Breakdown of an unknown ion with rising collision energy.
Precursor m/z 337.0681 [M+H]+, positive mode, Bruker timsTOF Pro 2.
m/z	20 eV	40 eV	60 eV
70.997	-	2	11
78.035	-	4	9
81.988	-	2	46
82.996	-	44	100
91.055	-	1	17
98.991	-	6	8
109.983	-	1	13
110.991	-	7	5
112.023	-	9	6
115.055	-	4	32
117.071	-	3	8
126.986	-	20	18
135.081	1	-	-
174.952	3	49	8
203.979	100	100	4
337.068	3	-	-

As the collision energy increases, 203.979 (C6H6NO3S2+) gives way to 82.996 (C4H3S+) as the dominant ion.
Fragments	203.979 C6H6NO3S2+; 174.952 C5H3O3S2+; 115.055 C9H7+; 109.983 C5H2OS+; 91.055 C7H7+; 82.996 C4H3S+; 81.988 C4H2S+
Formula	C15H16N2O3S2
Smiles	CNS(=O)(=O)c1csc(C(=O)NC2(c3ccccc3)CC2)c1
